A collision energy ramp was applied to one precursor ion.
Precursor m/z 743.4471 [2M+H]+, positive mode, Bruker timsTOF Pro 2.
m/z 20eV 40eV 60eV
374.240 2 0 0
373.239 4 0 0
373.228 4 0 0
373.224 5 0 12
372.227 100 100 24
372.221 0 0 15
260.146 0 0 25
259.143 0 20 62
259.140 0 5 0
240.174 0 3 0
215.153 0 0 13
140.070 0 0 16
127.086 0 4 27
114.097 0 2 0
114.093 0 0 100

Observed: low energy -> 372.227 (C21H30N3O3+) base peak; high energy -> 114.093 (C6H12NO+) base peak.
Fragments	372.227 C21H30N3O3+; 259.143 C15H19N2O2+; 215.153 C14H19N2+; 140.070 C7H10NO2+; 127.086 C6H11N2O+; 114.093 C6H12NO+
Formula	C21H29N3O3
Smiles	O=C(CCc1ccccc1)N1CCC(NC(=O)N2CCC3(COC3)C2)CC1
Name	N-[1-(3-phenylpropanoyl)piperidin-4-yl]-2-oxa-6-azaspiro[3.4]octane-6-carboxamide
